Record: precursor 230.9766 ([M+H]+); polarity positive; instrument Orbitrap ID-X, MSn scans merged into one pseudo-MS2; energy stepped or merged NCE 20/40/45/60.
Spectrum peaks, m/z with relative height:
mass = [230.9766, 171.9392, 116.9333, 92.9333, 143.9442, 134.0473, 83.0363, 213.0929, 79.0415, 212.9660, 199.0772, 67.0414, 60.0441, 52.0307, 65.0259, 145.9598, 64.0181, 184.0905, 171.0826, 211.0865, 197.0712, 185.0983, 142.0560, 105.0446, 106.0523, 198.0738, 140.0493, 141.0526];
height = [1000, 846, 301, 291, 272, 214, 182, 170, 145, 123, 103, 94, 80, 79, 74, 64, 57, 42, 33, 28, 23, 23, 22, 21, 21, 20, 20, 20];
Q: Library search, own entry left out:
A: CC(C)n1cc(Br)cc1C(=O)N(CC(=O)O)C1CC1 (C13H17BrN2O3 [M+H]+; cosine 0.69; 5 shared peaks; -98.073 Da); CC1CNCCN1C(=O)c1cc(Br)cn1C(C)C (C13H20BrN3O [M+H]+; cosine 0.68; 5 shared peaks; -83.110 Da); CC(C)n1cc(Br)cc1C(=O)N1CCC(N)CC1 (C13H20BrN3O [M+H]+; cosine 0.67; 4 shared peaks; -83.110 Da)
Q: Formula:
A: C7H7BrN2O2
Q: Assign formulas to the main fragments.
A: 171.9392 C5H3BrNO+, 143.9442 C4H3BrN+, 134.0473 C7H6N2O+
Q: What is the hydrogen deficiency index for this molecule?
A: 5
Q: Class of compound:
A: Organic acids and derivatives > Carboxylic acids and derivatives
Q: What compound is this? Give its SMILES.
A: C1NC(=O)c2cc(Br)cn2C1O
Q: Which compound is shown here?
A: Mukanadin C
